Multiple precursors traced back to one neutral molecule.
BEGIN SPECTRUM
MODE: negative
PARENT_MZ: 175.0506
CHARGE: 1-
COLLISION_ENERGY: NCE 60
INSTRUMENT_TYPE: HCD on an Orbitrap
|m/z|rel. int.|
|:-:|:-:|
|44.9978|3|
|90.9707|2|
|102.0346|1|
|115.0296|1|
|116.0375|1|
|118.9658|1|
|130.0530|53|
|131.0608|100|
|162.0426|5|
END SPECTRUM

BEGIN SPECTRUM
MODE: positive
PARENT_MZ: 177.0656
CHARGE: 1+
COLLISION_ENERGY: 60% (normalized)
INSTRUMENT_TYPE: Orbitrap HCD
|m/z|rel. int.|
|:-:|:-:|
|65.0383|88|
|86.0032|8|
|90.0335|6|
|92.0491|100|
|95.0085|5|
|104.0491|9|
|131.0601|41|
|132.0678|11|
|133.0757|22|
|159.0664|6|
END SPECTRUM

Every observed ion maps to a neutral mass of 176.0579 from 175.0506 as [M-H]-, 176.0583 from 177.0656 as [M+H]+.
- MolecularFormula: C9H8N2O2
- Exercise: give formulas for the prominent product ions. from the [M-H]- precursor, 162.0426 C8H6N2O2-, 131.0608 C8H7N2-, 130.0530 C8H6N2-
- What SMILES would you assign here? Cc1nc2ccc(C(=O)O)cc2[nH]1
